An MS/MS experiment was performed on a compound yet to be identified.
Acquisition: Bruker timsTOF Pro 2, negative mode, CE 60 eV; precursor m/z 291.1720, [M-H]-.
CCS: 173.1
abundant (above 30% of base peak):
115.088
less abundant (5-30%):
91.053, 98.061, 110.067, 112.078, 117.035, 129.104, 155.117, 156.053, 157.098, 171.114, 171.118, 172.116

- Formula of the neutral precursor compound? C16H24N2O3
- Output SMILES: CCCC(NC(=O)Cc1ccccc1)C(=O)NCC(C)O
